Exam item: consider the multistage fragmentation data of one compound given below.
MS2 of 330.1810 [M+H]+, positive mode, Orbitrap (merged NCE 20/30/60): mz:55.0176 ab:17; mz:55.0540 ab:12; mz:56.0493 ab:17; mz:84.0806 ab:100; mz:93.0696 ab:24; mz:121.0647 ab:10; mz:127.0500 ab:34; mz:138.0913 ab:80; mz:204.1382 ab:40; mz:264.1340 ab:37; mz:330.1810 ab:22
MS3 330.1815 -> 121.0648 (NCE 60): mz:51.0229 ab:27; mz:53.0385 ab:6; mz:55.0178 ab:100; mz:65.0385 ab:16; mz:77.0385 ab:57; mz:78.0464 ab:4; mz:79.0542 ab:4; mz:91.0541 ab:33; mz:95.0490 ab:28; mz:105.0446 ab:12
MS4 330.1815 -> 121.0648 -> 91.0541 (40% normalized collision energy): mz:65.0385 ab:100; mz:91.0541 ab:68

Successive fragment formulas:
C18H24N3O3+ -(C10H15N3O2)-> C8H9O+ -(CH2O)-> C7H7+
Question: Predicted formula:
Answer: C18H23N3O3
Question: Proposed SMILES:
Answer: COc1cnc(OC2CCN(C(=O)C3CC4C=CC3C4)CC2)nc1
